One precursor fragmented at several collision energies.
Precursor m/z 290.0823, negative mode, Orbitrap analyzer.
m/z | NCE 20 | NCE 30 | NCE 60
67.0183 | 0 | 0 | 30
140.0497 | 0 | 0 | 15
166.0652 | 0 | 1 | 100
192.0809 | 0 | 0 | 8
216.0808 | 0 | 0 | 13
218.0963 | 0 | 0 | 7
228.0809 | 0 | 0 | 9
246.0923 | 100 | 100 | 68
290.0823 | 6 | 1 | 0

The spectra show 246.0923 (C17H12NO-) as the strongest signal at low energy, with 166.0652 (C12H8N-) taking its place at high energy.
Which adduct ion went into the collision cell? [M-H]-
Which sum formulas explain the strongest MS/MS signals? 246.0923 C17H12NO-, 216.0808 C16H10N-, 166.0652 C12H8N-, 140.0497 C10H6N-, 67.0183 C4H3O-
What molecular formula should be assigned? C18H13NO3
Best-matching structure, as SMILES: O=C(O)c1c2c(nc3ccccc13)C(=Cc1ccco1)CC2
